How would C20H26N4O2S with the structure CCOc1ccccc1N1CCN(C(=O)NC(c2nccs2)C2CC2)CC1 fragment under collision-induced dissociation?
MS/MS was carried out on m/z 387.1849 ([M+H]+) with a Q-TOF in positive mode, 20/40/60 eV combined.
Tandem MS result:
mz,intensity,formula
98.0062,3,C4H4NS+
118.0661,2,C8H8N+
120.0449,4,C7H6NO+
123.0142,17,C6H5NS+
134.0606,2,C8H8NO+
135.0686,3,
136.0224,20,C7H6NS+
136.0762,6,C8H10NO+
138.0379,74,C7H8NS+
148.0763,3,C9H10NO+
164.1078,8,C10H14NO+
181.0437,16,C8H9N2OS+
207.1503,100,C12H19N2O+
233.1298,3,C13H17N2O2+
387.1860,5,C20H27N4O2S+
Ion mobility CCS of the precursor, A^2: 193.7
